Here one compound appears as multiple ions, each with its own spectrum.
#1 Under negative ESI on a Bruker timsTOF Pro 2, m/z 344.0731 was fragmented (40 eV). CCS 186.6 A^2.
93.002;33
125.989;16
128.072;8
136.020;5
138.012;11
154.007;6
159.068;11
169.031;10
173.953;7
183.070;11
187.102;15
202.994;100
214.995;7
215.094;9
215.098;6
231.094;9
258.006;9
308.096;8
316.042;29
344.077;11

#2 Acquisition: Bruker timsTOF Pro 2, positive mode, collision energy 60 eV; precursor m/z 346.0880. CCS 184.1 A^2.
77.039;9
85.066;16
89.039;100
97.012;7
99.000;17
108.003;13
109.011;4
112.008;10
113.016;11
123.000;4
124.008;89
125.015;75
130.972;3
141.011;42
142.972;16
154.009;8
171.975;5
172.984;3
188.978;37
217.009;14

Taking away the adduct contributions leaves 345.0804 from 344.0731 as [M-H]-; 345.0807 from 346.0880 as [M+H]+.
Formula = C15H20ClNO4S
Fragments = from the [M+H]+ precursor, 188.978 C7H6ClO2S+; 142.972 C6H4ClS+; 125.015 C7H6Cl+; 89.039 C7H5+; 85.066 C5H9O+
Smiles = CCS(=O)(=O)c1cc(Cl)cc(CNC(=O)C2(OC)CCC2)c1
